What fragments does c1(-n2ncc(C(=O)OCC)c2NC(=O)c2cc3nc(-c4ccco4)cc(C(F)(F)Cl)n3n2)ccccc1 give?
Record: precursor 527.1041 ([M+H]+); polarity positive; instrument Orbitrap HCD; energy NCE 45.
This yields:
186.0666:56 187.0504:18 204.0770:6 205.0614:14 212.0460:80 230.0567:100 250.0177:5 258.0879:42 296.0057:6 314.0150:90 463.0540:12 481.0639:59
